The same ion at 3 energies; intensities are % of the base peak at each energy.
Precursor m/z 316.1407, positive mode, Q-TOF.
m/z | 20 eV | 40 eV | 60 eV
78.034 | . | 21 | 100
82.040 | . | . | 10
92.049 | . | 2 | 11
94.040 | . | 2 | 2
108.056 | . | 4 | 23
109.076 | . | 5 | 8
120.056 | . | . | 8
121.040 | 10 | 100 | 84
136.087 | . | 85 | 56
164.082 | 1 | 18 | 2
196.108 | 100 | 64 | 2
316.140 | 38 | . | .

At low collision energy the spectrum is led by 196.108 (C9H14N3O2+); at high energy, 78.034 (C5H4N+) takes over.
How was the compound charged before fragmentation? [M+H]+. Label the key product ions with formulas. 196.108 C9H14N3O2+; 164.082 C8H10N3O+; 136.087 C7H10N3+; 121.040 C6H5N2O+; 108.056 C5H6N3+; 78.034 C5H4N+. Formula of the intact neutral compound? C15H17N5O3. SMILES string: COC(=O)C1CCc2nnc(C(=O)Nc3ccccn3)n2CC1.
